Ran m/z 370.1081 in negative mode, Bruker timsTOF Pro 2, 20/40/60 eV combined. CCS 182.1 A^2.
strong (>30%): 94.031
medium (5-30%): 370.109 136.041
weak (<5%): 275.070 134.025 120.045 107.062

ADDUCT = [M-H]-
NEUTRAL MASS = 371.1151
FRAGMENTS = 275.070 C10H15N2O5S-; 136.041 C7H6NO2-; 134.025 C7H4NO2-; 94.031 C5H4NO-
FORMULA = C15H21N3O6S
GROUPS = carboxylic acid; amide; sulfonamide; pyridine; piperidine
SMILES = CS(=O)(=O)N1CCC(N(CC(=O)O)C(=O)COc2cccnc2)CC1
